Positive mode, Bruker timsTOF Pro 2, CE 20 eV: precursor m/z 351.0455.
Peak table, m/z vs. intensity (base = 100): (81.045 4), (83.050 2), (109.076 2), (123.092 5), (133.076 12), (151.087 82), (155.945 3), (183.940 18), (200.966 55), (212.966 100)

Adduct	[M+H]+
Formula	C14H15BrN4O2
Name	3-bromo-N-{[(2S,3R)-2-(1H-pyrazol-4-yl)oxolan-3-yl]methyl}pyridine-2-carboxamide
Smiles	O=C(NCC1CCOC1c1cn[nH]c1)c1ncccc1Br
